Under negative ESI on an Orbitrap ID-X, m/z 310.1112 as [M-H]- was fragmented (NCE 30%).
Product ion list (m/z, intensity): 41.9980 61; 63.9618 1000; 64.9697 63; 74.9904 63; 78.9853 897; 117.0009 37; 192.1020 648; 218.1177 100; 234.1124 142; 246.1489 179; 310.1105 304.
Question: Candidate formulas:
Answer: C8H16ClF2N9 (-0.2 ppm), C15H21NO4S (-2.1 ppm), C16H22FNS2 (+2.3 ppm), C19H13N5 (+4.4 ppm), C14H19FN3O2P (-4.5 ppm); 16 CHNOPSFCl formulas within 5 ppm
Question: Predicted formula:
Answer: C15H21NO4S
Question: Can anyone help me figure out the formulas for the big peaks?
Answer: 246.1489 C15H20NO2-, 218.1177 C13H16NO2-, 192.1020 C11H14NO2-, 78.9853 CH3O2S-, 63.9618 O2S-
Question: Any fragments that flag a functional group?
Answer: 41.9980 = cyanate
Question: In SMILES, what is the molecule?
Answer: CCCCOc1ccc(C(=O)NC2CCS(=O)(=O)C2)cc1
